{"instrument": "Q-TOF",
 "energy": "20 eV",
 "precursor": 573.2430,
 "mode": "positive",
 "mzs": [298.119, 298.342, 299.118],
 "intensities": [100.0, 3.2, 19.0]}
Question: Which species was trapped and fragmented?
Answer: [2M+Na]+
Question: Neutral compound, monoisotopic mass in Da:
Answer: 275.1270
Question: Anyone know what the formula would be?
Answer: C14H17N3O3
Question: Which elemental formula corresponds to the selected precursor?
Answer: C28H34N6NaO6+
